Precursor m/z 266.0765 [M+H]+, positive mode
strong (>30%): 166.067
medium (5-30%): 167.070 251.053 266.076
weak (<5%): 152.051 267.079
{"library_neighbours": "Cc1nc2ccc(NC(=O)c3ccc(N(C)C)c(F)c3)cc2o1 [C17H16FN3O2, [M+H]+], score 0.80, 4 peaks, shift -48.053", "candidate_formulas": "C7H15F3NO4P (+0.5 ppm), C12H12FN3OS (+2.7 ppm), C6H15Cl2F2N5 (+7.4 ppm); 27 CHNOPSFCl formulas within 10 ppm", "formula": "C12H12FN3OS", "smiles": "c1(N(C)C)ccc(C(=O)Nc2nccs2)cc1F", "instrument": "Bruker timsTOF Pro 2", "collision_energy": "20 eV", "ccs": "158.2"}
